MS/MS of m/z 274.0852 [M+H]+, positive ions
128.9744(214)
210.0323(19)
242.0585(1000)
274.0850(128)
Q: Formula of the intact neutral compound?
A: C12H16ClNO4
Q: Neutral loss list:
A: CH4O (methanol) to 242.0585
Q: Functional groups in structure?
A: amide; methoxy; pyrrolidine; furan; aryl chloride
Q: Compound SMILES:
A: COCC1CC(OC)CN1C(=O)c1ccoc1Cl
Q: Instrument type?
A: Bruker timsTOF Pro 2
Q: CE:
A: 20 eV
